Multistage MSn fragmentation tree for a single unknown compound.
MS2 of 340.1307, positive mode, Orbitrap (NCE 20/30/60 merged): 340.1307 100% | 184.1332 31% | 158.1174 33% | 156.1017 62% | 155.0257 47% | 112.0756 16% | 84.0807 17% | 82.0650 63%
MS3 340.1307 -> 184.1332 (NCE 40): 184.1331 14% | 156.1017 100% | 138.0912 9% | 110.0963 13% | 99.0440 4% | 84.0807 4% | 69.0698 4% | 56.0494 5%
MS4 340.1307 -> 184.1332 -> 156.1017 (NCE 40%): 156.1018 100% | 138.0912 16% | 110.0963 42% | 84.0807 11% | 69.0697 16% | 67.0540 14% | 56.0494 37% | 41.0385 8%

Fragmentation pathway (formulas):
C17H23ClNO4+ -(C7H5ClO2)-> C10H18NO2+ -(C2H4)-> C8H14NO2+
Ion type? [M+H]+. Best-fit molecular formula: C17H22ClNO4. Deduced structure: CCOC(=O)C1CCN(C(=O)C(C)Oc2cccc(Cl)c2)CC1.
